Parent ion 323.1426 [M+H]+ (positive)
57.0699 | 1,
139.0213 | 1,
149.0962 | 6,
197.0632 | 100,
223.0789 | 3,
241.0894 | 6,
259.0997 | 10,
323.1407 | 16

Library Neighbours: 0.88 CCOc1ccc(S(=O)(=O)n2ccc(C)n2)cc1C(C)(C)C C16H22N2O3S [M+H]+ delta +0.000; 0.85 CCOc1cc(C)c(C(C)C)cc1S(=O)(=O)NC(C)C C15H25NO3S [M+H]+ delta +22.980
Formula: C16H22N2O3S
Fragments: 241.0894 C12H17O3S+, 223.0789 C12H15O2S+, 197.0632 C10H13O2S+, 149.0962 C10H13O+
Smiles: CCOc1ccc(C(C)(C)C)cc1S(=O)(=O)n1ccc(C)n1
Name: 1-(5-tert-butyl-2-ethoxyphenyl)sulfonyl-3-methylpyrazole
Instrument: Orbitrap ID-X
Collision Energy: 20% (normalized)
